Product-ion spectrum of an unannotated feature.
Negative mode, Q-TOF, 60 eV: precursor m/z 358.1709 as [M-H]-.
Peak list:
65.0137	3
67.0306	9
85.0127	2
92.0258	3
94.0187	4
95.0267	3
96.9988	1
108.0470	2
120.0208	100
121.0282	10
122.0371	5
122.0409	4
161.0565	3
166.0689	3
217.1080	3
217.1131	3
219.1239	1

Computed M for [M-H]-: 358.1709 + 1.0073 = 359.1782
The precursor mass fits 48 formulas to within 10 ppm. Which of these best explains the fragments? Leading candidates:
C18H25N5OS +0.5 ppm, 98%
C15H26FN5O2S -2.6 ppm, 100%
C15H23F2N5O3 +3.6 ppm, 100%
Both C18H25N5OS and C15H23F2N5O3 annotate the same product ions, yet the formula is C18H25N5OS (+0.5 ppm, RDBE 9).
Formulas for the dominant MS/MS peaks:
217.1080 C11H13N4O-, loss of C7H11NS
122.0371 C5H4N3O-, loss of C13H20N2S
121.0282 C5H3N3O-, loss of C13H21N2S
120.0208 C5H2N3O-, loss of C13H22N2S
67.0306 C3H3N2-, loss of C15H21N3OS
65.0137 C3HN2-, loss of C15H23N3OS
Result: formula C18H25N5OS, SMILES n1[nH]ccc1C(=O)NC1CC12CCN(Cc1csc(CCC)n1)CC2
Record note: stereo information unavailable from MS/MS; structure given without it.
